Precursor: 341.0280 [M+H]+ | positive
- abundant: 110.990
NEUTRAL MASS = 340.0204
FORMULA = C15H14Cl2N2OS
PRECURSOR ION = C15H15Cl2N2OS+
FRAGMENTS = 110.990 C5H3OS+
RDBE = 9
SMILES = O=C(c1cccs1)N1CCN(c2ccc(Cl)c(Cl)c2)CC1
NAME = [4-(3,4-Dichlorophenyl)piperazin-1-yl](thiophen-2-yl)methanone
INSTRUMENT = Orbitrap ID-X
COLLISION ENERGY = 60% (normalized)
